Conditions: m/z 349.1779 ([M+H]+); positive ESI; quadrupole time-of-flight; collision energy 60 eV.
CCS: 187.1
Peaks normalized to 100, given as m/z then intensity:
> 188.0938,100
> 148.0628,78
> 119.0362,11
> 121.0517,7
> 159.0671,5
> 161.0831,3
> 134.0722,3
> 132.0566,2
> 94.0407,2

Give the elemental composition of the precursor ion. C19H21N6O+
Fragment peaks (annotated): 188.0938 C9H10N5+, 159.0671 C8H7N4+, 148.0628 C6H6N5+, 121.0517 C5H5N4+, 119.0362 C5H3N4+
What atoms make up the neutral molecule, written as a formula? C19H20N6O
Which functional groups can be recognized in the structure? amide, aniline nitrogen, benzene ring, imidazole, pyrimidine
Structural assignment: O=C(CNc1ncnc2c1ncn2C1CC1)N1CCCc2ccccc21
